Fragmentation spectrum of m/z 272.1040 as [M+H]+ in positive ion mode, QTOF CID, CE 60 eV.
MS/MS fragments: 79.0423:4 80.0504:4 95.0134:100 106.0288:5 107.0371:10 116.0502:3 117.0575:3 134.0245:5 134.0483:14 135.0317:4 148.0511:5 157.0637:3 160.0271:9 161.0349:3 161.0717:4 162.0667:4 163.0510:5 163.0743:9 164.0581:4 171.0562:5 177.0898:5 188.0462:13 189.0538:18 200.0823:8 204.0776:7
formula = C14H13N3O3
smiles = CN(C)c1nc2cc(NC(=O)c3ccoc3)ccc2o1
